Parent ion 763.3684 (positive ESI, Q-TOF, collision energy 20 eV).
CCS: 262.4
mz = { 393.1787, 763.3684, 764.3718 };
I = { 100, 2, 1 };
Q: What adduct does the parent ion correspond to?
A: [2M+Na]+
Q: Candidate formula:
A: C21H26N2O4
Q: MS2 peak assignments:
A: 393.1787 C21H26N2NaO4+
